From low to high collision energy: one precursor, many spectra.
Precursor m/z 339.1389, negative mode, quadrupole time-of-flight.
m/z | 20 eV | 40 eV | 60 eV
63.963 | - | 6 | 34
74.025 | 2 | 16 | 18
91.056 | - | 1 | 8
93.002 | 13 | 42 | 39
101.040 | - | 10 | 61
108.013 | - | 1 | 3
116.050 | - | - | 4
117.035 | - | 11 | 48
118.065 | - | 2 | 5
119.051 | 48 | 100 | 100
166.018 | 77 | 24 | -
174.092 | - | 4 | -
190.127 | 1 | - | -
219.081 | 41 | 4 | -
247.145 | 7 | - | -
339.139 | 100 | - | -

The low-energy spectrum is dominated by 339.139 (C16H23N2O4S-), the high-energy spectrum by 119.051 (C8H7O-).
Ionization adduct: [M-H]-
Assigned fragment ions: 119.051 C8H7O-, 117.035 C8H5O-, 101.040 C8H5-, 93.002 C2H5O2S-, 63.963 O2S-
State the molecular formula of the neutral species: C16H24N2O4S
Connectivity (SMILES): c1cccc(C2CN(C(=O)CNS(=O)(=O)CC)C(C)(C)CO2)c1
